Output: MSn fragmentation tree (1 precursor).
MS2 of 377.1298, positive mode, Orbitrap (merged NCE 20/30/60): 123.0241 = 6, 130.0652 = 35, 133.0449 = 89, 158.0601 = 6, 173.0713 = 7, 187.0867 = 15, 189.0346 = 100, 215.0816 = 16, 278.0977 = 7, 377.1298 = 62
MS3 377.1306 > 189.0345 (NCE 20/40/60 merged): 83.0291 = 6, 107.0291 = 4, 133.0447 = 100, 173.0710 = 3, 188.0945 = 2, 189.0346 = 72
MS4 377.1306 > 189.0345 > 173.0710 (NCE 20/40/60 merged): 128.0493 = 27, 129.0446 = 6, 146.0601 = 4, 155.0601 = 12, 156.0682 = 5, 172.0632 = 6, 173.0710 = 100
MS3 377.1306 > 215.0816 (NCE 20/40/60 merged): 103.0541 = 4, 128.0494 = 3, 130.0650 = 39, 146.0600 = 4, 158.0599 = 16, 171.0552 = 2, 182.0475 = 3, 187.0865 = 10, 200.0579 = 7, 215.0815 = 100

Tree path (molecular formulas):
C22H18FN2O3+ -(C11H12N2O)-> C11H6FO2+
C22H18FN2O3+ -(C10H7FO)-> C12H11N2O2+
ADDUCT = [M+H]+
FORMULA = C22H17FN2O3
SMILES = CN(Cc1cc(=O)[nH]c2ccccc12)C(=O)c1ccc(-c2ccc(F)cc2)o1
